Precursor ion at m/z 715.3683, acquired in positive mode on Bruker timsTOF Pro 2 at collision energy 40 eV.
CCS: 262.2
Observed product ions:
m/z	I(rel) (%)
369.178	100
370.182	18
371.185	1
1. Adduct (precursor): [2M+Na]+
2. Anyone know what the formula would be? C19H26N2O4
3. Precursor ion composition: C38H52N4NaO8+
4. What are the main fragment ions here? 369.178 C19H26N2NaO4+
5. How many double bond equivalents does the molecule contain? 8
